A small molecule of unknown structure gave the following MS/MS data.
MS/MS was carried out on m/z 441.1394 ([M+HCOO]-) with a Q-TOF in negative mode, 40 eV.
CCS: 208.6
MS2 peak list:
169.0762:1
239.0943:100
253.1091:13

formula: C18H19F3N4O3
smiles: Cc1cc(C)cc(-n2ncc3c(=O)n(CC(O)COCC(F)(F)F)cnc32)c1
